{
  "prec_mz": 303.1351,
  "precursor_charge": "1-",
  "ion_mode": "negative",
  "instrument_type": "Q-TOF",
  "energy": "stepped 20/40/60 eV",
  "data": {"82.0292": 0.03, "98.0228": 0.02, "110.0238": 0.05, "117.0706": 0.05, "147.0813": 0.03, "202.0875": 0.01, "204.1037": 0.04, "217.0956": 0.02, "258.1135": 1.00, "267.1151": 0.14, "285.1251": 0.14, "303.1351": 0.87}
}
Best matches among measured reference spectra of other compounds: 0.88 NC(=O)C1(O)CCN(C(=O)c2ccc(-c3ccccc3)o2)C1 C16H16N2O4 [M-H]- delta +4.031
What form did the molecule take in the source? [M-H]-
Monoisotopic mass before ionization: 304.1423
Formulas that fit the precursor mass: C16H20N2O4 (+0.2 ppm), C11H23F3N2O2S (-2.8 ppm), C17H21FN2S (+4.7 ppm), C16H20F4O (-8.7 ppm); 30 CHNOPSFCl formulas within 10 ppm
Elemental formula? C16H20N2O4
Fragmentation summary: 285.1251 C16H17N2O3-, 267.1151 C16H15N2O2-, 258.1135 C15H16NO3-, 204.1037 C12H14NO2-, 117.0706 C9H9-, 110.0238 C5H4NO2-
Loss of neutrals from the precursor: H2O (water) to 285.1251; H4O2 (two waters) to 267.1151; CH3NO (formamide (or NH3 + CO)) to 258.1135
SMILES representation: c1c(OC)cccc1C1(C(=O)N2CCC(O)(C(N)=O)C2)CC1
